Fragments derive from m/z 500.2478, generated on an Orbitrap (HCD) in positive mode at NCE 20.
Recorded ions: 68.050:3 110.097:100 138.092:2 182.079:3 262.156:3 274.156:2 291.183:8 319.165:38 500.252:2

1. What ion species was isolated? [M+H]+
2. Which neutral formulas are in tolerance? C23H32F3N5O4 (-0.2 ppm), C15H36F3N7O6S (+1.1 ppm), C22H35F5N3O2P (+3.6 ppm); 95 CHNOPSFCl formulas within 5 ppm
3. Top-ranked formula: C23H32F3N5O4
4. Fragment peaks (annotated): 182.079 C7H11F3NO+, 110.097 C7H12N+
5. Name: Nirmatrelvir
6. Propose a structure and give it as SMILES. CC(C)(C)C(NC(=O)C(F)(F)F)C(=O)N1CC2C(C1C(=O)NC(C#N)CC1CCNC1=O)C2(C)C
